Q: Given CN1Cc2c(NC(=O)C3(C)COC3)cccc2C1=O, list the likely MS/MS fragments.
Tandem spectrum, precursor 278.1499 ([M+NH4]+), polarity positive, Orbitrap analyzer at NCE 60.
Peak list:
mz,intensity,formula
45.033,41,C2H5O+
55.054,22,C4H7+
65.038,251,C5H5+
79.054,20,
81.070,32,
92.049,626,C6H6N+
110.060,999,
120.044,490,C7H6NO+
